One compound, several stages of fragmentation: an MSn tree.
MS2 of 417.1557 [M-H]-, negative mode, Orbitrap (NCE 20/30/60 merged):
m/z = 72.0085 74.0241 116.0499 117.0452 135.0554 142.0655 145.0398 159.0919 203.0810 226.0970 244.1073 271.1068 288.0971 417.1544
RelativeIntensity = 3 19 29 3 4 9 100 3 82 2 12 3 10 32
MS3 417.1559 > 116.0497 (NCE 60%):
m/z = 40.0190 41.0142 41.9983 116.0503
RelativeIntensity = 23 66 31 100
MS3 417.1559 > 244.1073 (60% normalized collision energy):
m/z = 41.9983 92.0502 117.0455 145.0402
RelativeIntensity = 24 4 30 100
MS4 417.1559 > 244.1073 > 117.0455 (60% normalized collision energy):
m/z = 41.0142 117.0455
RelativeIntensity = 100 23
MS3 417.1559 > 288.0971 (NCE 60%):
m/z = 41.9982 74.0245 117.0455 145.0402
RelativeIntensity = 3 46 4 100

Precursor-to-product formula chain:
C23H21N4O4- -(C15H15N3O4)-> C8H6N-
C23H21N4O4- -(C10H7NO2)-> C13H14N3O2- -(C6H9NO2)-> C7H5N2-
C23H21N4O4- -(C9H7N)-> C14H14N3O4-
{"formula": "C23H22N4O4", "smiles": "O=C(CCCn1cnc2ccccc2c1=O)NC(Cc1c[nH]c2ccccc12)C(=O)O"}
